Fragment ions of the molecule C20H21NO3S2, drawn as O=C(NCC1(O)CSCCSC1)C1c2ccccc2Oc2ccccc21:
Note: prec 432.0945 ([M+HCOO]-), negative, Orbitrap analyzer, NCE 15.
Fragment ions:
44.998  20; 181.066  13 <C13H9O->; 204.016  100 <C7H10NO2S2->; 386.089  71 <C20H20NO3S2->
